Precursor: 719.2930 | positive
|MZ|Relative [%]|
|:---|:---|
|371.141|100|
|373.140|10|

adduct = [2M+Na]+
formula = C18H24N2O3S
precursor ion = C36H48N4NaO6S2+
instrument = Bruker timsTOF Pro 2
collision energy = 20 eV
ccs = 258.0
